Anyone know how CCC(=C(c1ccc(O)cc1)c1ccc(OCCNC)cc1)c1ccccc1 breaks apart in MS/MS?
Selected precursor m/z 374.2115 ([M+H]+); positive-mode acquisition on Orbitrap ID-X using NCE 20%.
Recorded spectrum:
- +++ [above 30% of base peak]: 58.0650
- ++ [5-30%]: 152.1068 223.1122 374.2126
